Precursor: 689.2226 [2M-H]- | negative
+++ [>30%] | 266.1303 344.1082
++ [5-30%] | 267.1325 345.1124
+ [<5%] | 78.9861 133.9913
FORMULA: C17H19N3O3S
SMILES: c1ccc2c3cc(NC(=O)CNS(C)(=O)=O)ccc3n(CC)c2c1
INSTRUMENT: Bruker timsTOF Pro 2
COLLISION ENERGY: 20/40/60 eV combined
CCS: 250.4
